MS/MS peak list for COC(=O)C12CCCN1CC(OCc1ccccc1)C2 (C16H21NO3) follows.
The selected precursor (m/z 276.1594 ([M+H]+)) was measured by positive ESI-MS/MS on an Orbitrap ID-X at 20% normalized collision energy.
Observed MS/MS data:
strong (>30%): 216.1383 [C14H18NO+] 276.1594 [C16H22NO3+]
medium (5-30%): 91.0541 [C7H7+] 184.0968 [C9H14NO3+]
weak (<5%): 108.0807 [C7H10N+]
